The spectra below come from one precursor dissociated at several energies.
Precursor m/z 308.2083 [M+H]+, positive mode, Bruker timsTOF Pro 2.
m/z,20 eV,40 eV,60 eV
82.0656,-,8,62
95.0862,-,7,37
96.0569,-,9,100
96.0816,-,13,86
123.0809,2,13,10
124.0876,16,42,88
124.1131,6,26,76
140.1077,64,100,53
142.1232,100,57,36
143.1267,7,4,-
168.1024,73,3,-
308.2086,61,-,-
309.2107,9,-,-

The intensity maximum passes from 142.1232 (C8H16NO+) at low energy to 96.0569 (C4H6N3+) at high energy.
fragments: 168.1024 C9H14NO2+; 142.1232 C8H16NO+; 140.1077 C8H14NO+; 124.1131 C8H14N+; 124.0876 C6H10N3+; 123.0809 C8H11O+; 96.0816 C6H10N+; 96.0569 C4H6N3+
formula: C15H25N5O2
smiles: CCn1nc(C)c(CNC(=O)N2CCCC2C2CCCO2)n1
